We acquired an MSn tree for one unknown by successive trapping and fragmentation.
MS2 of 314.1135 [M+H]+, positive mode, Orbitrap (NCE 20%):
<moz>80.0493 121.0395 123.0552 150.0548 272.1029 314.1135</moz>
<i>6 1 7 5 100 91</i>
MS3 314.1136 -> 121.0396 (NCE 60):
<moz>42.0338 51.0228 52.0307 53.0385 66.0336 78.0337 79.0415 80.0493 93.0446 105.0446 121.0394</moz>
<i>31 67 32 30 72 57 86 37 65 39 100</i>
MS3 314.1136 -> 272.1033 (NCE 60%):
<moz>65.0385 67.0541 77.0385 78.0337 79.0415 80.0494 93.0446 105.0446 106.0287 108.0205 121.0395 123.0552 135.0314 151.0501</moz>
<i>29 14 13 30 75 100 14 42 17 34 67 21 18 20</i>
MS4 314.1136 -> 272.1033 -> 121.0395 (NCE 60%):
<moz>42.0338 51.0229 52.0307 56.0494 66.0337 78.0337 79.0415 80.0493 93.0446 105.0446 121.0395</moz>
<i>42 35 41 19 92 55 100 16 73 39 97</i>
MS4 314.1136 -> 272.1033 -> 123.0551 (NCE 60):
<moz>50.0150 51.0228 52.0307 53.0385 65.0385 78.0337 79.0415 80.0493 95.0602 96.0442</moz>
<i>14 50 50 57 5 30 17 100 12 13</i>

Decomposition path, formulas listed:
C16H16N3O4+ -(C10H11NO3)-> C6H5N2O+
C16H16N3O4+ -(C2H2O)-> C14H14N3O3+ -(C8H9NO2)-> C6H5N2O+
C16H16N3O4+ -(C2H2O)-> C14H14N3O3+ -(C8H7NO2)-> C6H7N2O+
Formula: C16H15N3O4
Smiles: COc1cc(C=NNC(=O)c2ccncc2)ccc1OC(C)=O
